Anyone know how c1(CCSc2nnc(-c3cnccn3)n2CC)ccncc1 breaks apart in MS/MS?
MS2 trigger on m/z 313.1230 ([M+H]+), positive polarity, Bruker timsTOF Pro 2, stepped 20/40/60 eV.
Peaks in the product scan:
Product m/z;int;assignment
77.0390;2;C6H5+
106.0655;100;C7H8N+
180.0345;5;C6H6N5S+
208.0661;7;C8H10N5S+
Collision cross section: 175.8
